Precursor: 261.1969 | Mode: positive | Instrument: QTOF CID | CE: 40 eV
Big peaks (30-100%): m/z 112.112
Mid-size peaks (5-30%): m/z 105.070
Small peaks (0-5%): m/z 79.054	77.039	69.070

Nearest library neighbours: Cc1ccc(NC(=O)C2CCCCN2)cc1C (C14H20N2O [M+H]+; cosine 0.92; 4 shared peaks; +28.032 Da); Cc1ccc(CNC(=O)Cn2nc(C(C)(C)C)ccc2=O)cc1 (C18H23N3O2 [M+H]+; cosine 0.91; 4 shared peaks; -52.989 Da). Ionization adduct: [M+H]+. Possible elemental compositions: C13H25FN2O2 (-1.5 ppm), C16H24N2O (+2.9 ppm), C14H29O2P (-3.4 ppm), C9H21FN8 (+8.8 ppm); 5 CHNOPSFCl formulas within 10 ppm. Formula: C16H24N2O. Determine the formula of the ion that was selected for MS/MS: C16H25N2O+. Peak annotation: 112.112 C7H14N+, 105.070 C8H9+, 69.070 C5H9+. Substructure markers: 77.039 = phenyl. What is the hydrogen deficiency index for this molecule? 6. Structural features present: amide; tertiary amine; benzene ring; piperidine. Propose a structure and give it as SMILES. Cc1ccc(CNC(=O)CN2CCCC(C)C2)cc1.
